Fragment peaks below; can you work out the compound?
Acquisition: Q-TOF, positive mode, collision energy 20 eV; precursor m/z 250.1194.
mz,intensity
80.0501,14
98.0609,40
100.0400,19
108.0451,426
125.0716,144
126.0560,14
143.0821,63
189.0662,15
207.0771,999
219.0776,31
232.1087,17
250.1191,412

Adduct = [M+H]+
Formula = C12H15N3O3
Smiles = c1cnc(CNC(=O)C2CC(=O)N(C)C2)c(O)c1
